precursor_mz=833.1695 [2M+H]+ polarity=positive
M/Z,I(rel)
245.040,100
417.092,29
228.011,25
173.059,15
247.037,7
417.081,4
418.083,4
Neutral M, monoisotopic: 416.0818
State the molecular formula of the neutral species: C18H16F4N2O3S
Please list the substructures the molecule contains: lactam, sulfonamide, benzene ring, trifluoromethyl, aryl fluoride
Which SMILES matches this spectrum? CC(NS(=O)(=O)c1cc2c(cc1F)NC(=O)CC2)c1ccccc1C(F)(F)F
Instrument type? Bruker timsTOF Pro 2
CE: 40 eV
Collision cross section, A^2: 275.6
